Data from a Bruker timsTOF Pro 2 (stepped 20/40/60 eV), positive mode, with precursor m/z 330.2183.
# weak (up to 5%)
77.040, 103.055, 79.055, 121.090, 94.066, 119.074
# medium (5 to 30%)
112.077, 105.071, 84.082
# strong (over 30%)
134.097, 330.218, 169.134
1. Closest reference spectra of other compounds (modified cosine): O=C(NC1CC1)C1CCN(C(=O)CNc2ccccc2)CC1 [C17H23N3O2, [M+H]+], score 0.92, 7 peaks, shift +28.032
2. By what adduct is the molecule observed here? [M+H]+
3. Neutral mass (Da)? 329.2103
4. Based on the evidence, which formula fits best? C19H27N3O2
5. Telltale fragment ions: 84.082 = tetrahydropyridinium (piperidine type), 77.040 = phenyl
6. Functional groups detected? amide, aniline nitrogen, benzene ring, piperidine
7. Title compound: N-cyclopropyl-1-{2-[(2,6-dimethylphenyl)amino]acetyl}piperidine-4-carboxamide
8. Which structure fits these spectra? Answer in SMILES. C1CC(C(=O)NC2CC2)CCN1C(=O)CNc1c(C)cccc1C
